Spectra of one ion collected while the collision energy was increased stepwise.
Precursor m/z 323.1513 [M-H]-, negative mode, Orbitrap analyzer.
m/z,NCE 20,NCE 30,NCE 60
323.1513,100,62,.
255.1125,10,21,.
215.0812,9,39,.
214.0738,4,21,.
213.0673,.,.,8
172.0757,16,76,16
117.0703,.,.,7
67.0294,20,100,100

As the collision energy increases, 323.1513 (C18H19N4O2-) gives way to 67.0294 (C3H3N2-) as the dominant ion.
Which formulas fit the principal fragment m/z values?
255.1125 C15H15N2O2-, 215.0812 C12H11N2O2-, 214.0738 C12H10N2O2-, 172.0757 C11H10NO-, 67.0294 C3H3N2-
Which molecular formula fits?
C18H20N4O2
Which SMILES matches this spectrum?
c1cn(CCCNC(=O)Cc2cc(-c3ccc(C)cc3)on2)cn1
